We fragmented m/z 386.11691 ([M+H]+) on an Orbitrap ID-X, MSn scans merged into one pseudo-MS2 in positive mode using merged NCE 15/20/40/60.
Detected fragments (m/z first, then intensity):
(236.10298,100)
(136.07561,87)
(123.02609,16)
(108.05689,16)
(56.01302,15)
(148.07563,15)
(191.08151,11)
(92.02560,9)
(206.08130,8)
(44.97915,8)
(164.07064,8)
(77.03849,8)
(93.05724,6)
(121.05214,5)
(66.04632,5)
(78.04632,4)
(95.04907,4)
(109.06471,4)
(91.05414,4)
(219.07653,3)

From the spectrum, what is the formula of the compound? C19H19N3O4S
Annotate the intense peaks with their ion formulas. 236.10298 C11H14N3O3+; 136.07561 C8H10NO+; 123.02609 C7H7S+; 108.05689 C7H8O+; 56.01302 C2H2NO+
Compound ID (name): N-[4-(3-methoxyphenyl)-2,5-dioxo-1-piperazinyl]-2-(phenylsulfanyl)acetamide
Please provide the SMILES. COc1cccc(N2CC(=O)N(NC(=O)CSc3ccccc3)CC2=O)c1
